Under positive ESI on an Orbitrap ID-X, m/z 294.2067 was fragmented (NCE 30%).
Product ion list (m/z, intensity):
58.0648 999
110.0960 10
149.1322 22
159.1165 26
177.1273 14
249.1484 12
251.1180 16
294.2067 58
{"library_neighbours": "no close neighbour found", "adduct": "[M+H]+", "formula": "C17H27NO3", "fragments": "58.0648 C3H8N+", "name": "DMAPT", "smiles": "C12OC1(C)CCC=C(C)CCC1C(CN(C)C)C(=O)OC12"}
